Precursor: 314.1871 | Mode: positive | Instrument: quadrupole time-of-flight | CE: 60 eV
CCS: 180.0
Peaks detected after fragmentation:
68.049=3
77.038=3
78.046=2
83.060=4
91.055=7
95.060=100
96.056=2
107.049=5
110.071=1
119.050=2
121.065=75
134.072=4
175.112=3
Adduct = [M+H]+
Formula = C18H23N3O2
Rdbe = 9
Smiles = COc1ccc(C2(C(=O)NCc3ccnn3C)CCCC2)cc1
Name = 1-(4-methoxyphenyl)-N-[(1-methyl-1H-pyrazol-5-yl)methyl]cyclopentane-1-carboxamide
